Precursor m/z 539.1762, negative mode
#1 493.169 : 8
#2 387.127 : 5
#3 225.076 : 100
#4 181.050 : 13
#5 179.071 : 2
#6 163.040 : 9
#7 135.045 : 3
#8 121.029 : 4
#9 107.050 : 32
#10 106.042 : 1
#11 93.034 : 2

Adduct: [M+HCOO]-
Formula: C24H30O11
Fragments: 493.169 C24H29O11-, 387.127 C17H23O10-, 225.076 C11H13O5-, 181.050 C9H9O4-, 163.040 C9H7O3-, 135.045 C8H7O2-, 121.029 C7H5O2-, 107.050 C7H7O-
Rdbe: 10
Class: Organic oxygen compounds > Organooxygen compounds > Carbohydrates and carbohydrate conjugates
Groups: ester, phenol, alcohol, glycoside, benzene ring
Name: challenge-204
Smiles: CC(O)C(O)(Cc1ccc(O)cc1)C(=O)OCc1ccc(OC2OC(CO)C(O)C(O)C2O)cc1
Instrument: Orbitrap ID-X
Collision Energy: stepped or merged NCE 15/20/60
